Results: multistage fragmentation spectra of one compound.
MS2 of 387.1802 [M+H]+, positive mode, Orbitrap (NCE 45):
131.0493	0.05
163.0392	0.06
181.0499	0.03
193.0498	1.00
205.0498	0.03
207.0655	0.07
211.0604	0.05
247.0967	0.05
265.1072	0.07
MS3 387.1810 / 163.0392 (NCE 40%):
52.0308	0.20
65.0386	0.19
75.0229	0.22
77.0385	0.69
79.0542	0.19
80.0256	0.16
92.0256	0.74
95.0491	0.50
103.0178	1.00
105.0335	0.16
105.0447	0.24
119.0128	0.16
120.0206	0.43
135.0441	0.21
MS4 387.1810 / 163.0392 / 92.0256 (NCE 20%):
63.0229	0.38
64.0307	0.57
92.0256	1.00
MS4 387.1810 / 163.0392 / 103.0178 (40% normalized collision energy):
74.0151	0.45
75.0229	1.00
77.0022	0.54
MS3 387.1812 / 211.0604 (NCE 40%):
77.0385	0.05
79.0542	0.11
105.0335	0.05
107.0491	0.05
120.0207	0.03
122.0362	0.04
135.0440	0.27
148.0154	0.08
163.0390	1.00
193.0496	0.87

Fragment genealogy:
C22H27O6+, minus C13H20O3 gives C9H7O3+, minus C2H4O2 gives C7H3O+
Question: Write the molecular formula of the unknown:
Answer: C22H26O6
Question: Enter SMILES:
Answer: C(O)(Cc1c(OC)cc(OC)c2c1OC(c1ccccc1)CC2=O)C(C)(C)O
